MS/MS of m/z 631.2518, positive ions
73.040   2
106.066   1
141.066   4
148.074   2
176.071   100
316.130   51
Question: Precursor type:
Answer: [2M+H]+
Question: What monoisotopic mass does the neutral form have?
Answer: 315.1219
Question: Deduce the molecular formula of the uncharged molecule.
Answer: C16H17N3O4
Question: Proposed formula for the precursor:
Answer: C32H35N6O8+
Question: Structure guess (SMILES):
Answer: CC(NC(=O)NCc1ccco1)c1ccc2c(c1)NC(=O)CO2
Question: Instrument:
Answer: Bruker timsTOF Pro 2
Question: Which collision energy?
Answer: stepped 20/40/60 eV
Question: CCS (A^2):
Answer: 234.1
